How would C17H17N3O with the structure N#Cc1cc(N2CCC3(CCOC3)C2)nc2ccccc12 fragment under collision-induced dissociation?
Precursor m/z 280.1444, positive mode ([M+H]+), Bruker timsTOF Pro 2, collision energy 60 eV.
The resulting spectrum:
s over 30% | 153.046 [C10H5N2+]
m 5 to 30% | 182.072 [C11H8N3+] 126.035 [C9H4N+] 155.062 [C10H7N2+]
w up to 5% | 77.039 [C6H5+]
